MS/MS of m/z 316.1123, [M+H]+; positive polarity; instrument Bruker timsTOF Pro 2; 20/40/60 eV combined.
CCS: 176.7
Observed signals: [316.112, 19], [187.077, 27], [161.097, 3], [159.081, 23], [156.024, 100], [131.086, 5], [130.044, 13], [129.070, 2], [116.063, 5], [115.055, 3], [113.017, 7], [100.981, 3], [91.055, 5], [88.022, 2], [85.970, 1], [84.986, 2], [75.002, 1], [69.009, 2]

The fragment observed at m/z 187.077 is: C12H11O2+. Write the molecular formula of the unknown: C16H17N3O2S. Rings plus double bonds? 10. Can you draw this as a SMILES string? C(C(=O)Nc1nnc(CC)s1)c1coc2cc(C)cc(C)c12.
